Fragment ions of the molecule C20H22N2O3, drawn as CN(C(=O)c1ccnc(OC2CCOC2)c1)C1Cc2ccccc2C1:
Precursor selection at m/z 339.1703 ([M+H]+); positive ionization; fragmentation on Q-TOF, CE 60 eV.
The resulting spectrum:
strong (>30%): 153.0667 135.0559 117.0704 115.0548 78.0347
medium (5-30%): 125.0715 124.0396 122.0242 112.0399 107.0611 96.0448 95.0371 94.0292 91.0547
weak (<5%): 146.0966 131.0740 130.0660 92.0499 80.0500 71.0502
CCS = 187.6
